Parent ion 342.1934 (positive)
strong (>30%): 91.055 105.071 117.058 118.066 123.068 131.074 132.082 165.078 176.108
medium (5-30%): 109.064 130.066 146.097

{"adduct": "[M+H]+", "formula": "C18H23N5O2", "fragments": "176.108 C11H14NO+; 165.078 C7H9N4O+; 132.082 C9H10N+; 118.066 C8H8N+; 117.058 C8H7N+", "smiles": "Cc1ccc(C(=O)Nc2cncnc2N(C)C)cc1N1CCOCC1", "instrument": "Bruker timsTOF Pro 2", "collision_energy": "60 eV", "ccs": "192.4"}
